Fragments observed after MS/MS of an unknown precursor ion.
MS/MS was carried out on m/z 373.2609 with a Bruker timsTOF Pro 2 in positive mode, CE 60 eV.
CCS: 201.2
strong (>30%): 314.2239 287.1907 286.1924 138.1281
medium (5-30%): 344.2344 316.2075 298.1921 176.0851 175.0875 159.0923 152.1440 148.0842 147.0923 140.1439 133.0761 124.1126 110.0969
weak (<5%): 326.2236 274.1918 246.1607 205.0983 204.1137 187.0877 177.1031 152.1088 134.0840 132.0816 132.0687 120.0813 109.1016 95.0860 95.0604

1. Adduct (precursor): [M+H]+
2. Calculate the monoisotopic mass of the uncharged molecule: 372.2525
3. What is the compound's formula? C21H32N4O2
4. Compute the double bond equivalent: 8
5. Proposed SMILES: O=C(Cn1cnc2c1CCNC21CCOCC1)N1CCC(C2CCC2)CC1
6. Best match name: 1-(4-cyclobutylpiperidin-1-yl)-2-{1,5,6,7-tetrahydrospiro[imidazo[4,5-c]pyridine-4,4'-oxan]-1-yl}ethan-1-one
